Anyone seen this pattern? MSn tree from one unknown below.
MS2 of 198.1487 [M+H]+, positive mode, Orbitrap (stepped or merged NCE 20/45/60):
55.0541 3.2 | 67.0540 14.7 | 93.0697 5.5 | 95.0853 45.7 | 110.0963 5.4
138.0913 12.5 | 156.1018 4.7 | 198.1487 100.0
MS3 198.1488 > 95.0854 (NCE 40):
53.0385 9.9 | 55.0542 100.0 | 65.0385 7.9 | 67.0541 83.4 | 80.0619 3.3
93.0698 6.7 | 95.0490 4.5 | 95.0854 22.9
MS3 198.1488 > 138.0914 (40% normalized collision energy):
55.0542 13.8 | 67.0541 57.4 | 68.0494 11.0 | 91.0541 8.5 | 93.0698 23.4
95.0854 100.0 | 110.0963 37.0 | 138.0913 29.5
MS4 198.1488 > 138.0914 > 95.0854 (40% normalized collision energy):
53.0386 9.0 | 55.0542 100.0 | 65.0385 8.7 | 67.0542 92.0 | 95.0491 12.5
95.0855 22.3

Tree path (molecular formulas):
C11H20NO2+ -(C4H9NO2)-> C7H11+
C11H20NO2+ -(C3H8O)-> C8H12NO+ -(CHNO)-> C7H11+
Formula	C11H19NO2
Smiles	CC(C)N1C2CCC1CC(C(=O)O)C2
